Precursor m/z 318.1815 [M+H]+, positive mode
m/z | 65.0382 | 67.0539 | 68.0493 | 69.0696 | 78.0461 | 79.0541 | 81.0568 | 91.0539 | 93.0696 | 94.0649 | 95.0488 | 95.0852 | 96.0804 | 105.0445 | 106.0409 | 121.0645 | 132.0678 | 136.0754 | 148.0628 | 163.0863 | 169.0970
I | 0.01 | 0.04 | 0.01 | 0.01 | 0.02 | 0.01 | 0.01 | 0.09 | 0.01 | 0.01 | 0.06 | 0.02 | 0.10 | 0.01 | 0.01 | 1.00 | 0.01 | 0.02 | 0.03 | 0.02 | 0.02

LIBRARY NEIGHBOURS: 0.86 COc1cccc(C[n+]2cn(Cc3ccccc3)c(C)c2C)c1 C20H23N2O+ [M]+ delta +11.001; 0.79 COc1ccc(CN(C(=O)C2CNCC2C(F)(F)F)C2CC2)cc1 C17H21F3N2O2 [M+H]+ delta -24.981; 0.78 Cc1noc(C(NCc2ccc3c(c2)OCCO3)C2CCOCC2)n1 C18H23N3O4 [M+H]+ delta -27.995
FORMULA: C17H23N3O3
FRAGMENTS: 121.0645 C8H9O+, 96.0804 C6H10N+, 91.0539 C7H7+
GROUPS: methoxy, secondary amine, benzene ring, piperidine
SMILES: COCC1(c2nc(Cc3ccc(OC)cc3)no2)CCNCC1
INSTRUMENT: Orbitrap ID-X
COLLISION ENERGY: NCE 60
